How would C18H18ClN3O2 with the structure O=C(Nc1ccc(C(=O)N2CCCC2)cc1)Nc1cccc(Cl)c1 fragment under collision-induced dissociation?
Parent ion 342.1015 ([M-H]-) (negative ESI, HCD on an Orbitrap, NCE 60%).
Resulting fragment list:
189.1034:999[C11H13N2O-] 126.0115:193[C6H5ClN-] 92.0503:67[C6H6N-]
